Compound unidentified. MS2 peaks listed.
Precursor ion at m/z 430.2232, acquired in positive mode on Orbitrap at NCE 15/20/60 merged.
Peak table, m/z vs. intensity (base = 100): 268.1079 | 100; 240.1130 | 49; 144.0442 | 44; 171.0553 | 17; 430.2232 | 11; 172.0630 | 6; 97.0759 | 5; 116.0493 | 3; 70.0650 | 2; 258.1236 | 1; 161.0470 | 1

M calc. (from [M+H]+): 430.2232 - 1.0073 = 429.2159 Da
47 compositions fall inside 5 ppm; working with C25H27N5O2 (-1.3 ppm; RDBE 15).
MS2 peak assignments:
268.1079 C15H14N3O2+, loss of C10H14N2
240.1130 C14H14N3O+, loss of C11H14N2O
172.0630 C10H8N2O+, loss of C15H20N3O
171.0553 C10H7N2O+, loss of C15H21N3O
144.0442 C9H6NO+, loss of C16H22N4O
97.0759 C5H9N2+, loss of C20H19N3O2
Cleavage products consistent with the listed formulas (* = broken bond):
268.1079 *C(=O)Cn1c(-c2nnc(CCC)o2)cc2ccccc21
240.1130 *Cn1c(-c2nnc(CCC)o2)cc2ccccc21
Identified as CCCc1nnc(-c2cc3ccccc3n2CC(=O)N2CCN(c3ccccc3)CC2)o1 (molecular formula C25H27N5O2).
